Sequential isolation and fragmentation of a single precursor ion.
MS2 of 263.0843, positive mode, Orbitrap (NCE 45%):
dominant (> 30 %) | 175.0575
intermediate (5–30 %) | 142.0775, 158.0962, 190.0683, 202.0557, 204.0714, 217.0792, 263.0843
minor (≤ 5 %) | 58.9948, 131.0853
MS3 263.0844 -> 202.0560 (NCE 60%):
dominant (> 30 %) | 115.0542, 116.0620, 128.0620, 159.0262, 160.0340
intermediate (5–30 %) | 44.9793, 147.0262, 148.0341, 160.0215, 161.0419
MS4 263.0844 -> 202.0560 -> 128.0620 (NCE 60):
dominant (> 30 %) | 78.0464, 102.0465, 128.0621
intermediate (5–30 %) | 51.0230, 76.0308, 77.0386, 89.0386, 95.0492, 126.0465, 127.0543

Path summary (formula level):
C13H15N2O2S+ -(C2H5O2)-> C11H10N2S+
1. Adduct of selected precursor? [M+H]+
2. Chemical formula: C13H14N2O2S
3. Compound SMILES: Cc1ccc(-c2nc(N)sc2CC(=O)O)cc1C
